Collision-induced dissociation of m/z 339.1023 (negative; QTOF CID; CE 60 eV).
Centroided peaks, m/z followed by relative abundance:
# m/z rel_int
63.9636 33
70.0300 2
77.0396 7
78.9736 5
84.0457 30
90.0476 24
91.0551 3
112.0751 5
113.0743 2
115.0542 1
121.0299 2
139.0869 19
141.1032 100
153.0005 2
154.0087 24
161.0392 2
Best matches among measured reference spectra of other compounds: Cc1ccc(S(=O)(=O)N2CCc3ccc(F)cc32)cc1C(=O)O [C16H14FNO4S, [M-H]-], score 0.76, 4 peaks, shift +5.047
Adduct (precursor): [M-H]-
What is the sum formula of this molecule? C15H20N2O5S
Functional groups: carboxylic acid; amide; sulfonamide; benzene ring; piperidine
What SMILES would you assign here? O=C(O)CC(=O)NC1CCN(S(=O)(=O)Cc2ccccc2)CC1
